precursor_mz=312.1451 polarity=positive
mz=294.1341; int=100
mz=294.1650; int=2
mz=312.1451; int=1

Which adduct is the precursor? [M+H]+
Candidate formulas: C13H21ClF3N3 (+0.7 ppm), C8H18F5N5O2 (-0.8 ppm), C16H17N5O2 (-1.3 ppm), C11H18ClN9 (+1.5 ppm), C8H19ClFN9O (-2.2 ppm); 14 CHNOPSFCl formulas within 5 ppm
Which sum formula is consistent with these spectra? C16H17N5O2
What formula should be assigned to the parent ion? C16H18N5O2+
Fragment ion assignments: 294.1341 C16H16N5O+
MS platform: Orbitrap ID-X
Energy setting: NCE 15%
